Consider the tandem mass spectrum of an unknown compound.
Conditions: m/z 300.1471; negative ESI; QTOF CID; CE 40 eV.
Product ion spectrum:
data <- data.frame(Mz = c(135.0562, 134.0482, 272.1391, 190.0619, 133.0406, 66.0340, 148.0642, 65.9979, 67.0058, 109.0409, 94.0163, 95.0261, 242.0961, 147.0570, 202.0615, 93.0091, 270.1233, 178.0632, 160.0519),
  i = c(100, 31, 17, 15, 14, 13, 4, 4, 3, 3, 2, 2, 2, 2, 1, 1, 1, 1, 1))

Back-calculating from [M-H]-, 300.1471 + 1.0073 yields a neutral mass of 301.1544 Da.
Taking C15H19N5O2 from the 23 candidates at 10 ppm (+1.7 ppm error, RDBE 9).
Observed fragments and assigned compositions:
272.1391 C15H18N3O2-, loss of nitrogen (N2)
190.0619 C9H8N3O2-, loss of C6H10N2
135.0562 C7H7N2O-, loss of C8H11N3O
133.0406 C7H5N2O-, loss of C8H13N3O
109.0409 C5H5N2O-, loss of C10H13N3O
67.0058 C3HNO-, loss of C12H17N4O
66.0340 C4H4N-, loss of C11H14N4O2
Parts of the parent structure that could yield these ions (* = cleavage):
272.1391 *C(*)(C)C1CCN(C(=O)c2cc(=O)[nH]c(C3CC3)n2)CC1
135.0562 *c1cc(=O)[nH]c(C2CC2)n1
133.0406 *c1cc(=O)[nH]c(C2CC2)n1
This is 2-cyclopropyl-6-[4-(3-methyl-3H-diazirin-3-yl)piperidine-1-carbonyl]-3,4-dihydropyrimidin-4-one (C15H19N5O2): CC1(C2CCN(C(=O)c3cc(=O)[nH]c(C4CC4)n3)CC2)N=N1
